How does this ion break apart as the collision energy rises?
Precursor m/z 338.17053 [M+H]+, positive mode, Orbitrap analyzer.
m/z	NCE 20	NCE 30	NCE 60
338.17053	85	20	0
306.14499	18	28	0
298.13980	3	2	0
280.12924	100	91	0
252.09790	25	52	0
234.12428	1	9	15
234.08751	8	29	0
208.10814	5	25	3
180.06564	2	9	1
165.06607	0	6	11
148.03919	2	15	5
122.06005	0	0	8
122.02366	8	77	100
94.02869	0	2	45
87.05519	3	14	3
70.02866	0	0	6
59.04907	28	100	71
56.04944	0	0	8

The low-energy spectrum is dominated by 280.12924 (C13H18N3O4+), the high-energy spectrum by 122.02366 (C6H4NO2+).
Q: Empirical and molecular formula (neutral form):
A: C16H23N3O5
Q: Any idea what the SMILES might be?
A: CCOC(=O)N1CCN(C(=O)c2ccnc(OCCOC)c2)CC1
